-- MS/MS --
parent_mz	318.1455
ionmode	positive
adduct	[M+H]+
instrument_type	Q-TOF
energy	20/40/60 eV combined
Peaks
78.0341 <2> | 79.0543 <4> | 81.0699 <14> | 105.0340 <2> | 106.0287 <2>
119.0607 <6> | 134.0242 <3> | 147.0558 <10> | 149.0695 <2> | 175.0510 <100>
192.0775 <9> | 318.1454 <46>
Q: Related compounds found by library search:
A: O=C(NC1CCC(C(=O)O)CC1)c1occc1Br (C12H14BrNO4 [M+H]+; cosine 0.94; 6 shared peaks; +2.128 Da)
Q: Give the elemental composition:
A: C16H19N3O4
Q: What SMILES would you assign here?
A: Cn1cc(C(=O)NC2CCC(C(=O)O)CC2)c(-c2ccco2)n1
Q: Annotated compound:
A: 4-[3-(furan-2-yl)-1-methyl-1H-pyrazole-4-amido]cyclohexane-1-carboxylic acid
